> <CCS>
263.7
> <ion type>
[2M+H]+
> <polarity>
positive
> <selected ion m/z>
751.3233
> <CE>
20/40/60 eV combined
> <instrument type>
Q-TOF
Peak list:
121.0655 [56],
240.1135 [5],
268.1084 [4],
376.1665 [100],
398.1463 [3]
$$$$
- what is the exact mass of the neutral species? 375.1583
- Molecular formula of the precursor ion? C44H43N6O6+
- Peak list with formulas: 376.1665 C22H22N3O3+; 268.1084 C15H14N3O2+; 240.1135 C14H14N3O+; 121.0655 C8H9O+
- Which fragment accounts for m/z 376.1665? C22H22N3O3+
- Anything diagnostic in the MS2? 121.0655 = methoxybenzyl
- Chemical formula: C22H21N3O3
- Number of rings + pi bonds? 14
- Functional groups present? amide; lactam; methoxy; benzene ring; pyridine
- Write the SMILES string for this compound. c1(C(=O)NC2CCN(Cc3ccc(OC)cc3)C2=O)nccc2ccccc12
